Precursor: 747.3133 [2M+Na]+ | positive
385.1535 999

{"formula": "C22H22N2O3", "instrument": "Bruker timsTOF Pro 2", "collision_energy": "20/40/60 eV combined", "ccs": "265.9"}
